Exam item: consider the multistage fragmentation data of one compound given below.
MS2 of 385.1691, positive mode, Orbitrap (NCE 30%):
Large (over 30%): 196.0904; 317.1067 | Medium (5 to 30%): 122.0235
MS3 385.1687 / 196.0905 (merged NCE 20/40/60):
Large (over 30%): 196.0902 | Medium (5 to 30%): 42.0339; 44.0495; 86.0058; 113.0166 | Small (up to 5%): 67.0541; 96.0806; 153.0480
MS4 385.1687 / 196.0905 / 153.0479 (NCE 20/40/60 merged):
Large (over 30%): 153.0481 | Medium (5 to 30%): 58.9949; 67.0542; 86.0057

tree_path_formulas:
C20H25N4O2S+, minus C11H11NO2 gives C9H14N3S+, minus C2H5N gives C7H9N2S+
1. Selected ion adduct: [M+H]+
2. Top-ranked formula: C20H24N4O2S
3. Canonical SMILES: O=C(c1ccc(OC2CCCC2)nc1)N1CC2CN(c3nccs3)CC2C1
